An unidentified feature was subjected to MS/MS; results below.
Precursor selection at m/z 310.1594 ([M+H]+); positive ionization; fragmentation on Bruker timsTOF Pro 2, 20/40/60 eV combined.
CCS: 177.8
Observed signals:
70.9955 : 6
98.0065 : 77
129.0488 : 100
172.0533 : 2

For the [M+H]+ case the neutral comes to 310.1594 - 1.0073 = 309.1521 Da.
27 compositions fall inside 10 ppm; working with C15H23N3O2S (+3.3 ppm; RDBE 6).
Reading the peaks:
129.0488 C5H9N2S+, loss of C10H15NO2
98.0065 C4H4NS+, loss of C11H20N2O2
The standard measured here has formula C15H23N3O2S and structure CN(Cc1cscn1)C(=O)NC1CCOC2(CCCC2)C1.
